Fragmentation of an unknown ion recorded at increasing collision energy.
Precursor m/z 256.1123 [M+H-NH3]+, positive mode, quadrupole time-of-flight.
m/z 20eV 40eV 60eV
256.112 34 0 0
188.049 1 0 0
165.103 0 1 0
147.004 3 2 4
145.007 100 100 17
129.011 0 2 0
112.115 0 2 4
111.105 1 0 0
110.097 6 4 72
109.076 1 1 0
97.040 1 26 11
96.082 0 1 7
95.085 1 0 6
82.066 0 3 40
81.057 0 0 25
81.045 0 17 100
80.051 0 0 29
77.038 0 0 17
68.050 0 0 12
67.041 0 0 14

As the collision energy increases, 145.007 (C4H5N2O2S+) gives way to 81.045 (C4H5N2+) as the dominant ion.
Fragments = 145.007 C4H5N2O2S+, 110.097 C7H12N+, 82.066 C5H8N+, 81.057 C5H7N+, 81.045 C4H5N2+, 80.051 C5H6N+, 68.050 C4H6N+, 67.041 C4H5N+
Formula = C11H20N4O2S
Smiles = CC(N)C1CCCCN1S(=O)(=O)c1cnn(C)c1
Name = 1-{1-[(1-methyl-1H-pyrazol-4-yl)sulfonyl]piperidin-2-yl}ethan-1-amine
